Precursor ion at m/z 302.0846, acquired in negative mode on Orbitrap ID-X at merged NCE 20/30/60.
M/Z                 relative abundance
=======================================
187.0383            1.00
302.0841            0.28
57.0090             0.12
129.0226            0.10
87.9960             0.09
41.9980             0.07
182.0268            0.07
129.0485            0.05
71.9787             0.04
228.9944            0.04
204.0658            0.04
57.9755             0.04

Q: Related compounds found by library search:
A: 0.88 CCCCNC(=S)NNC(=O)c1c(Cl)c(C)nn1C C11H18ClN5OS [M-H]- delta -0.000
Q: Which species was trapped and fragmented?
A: [M-H]-
Q: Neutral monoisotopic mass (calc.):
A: 303.0929
Q: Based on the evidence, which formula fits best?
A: C16H17NO3S
Q: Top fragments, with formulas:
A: 187.0383 C11H7O3-; 182.0268 C8H8NO2S-; 41.9980 CNO-
Q: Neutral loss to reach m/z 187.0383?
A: C5H9NS
Q: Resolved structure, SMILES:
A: O=C(Cc1ccsc1)NCC(O)c1ccc2c(c1)CCO2
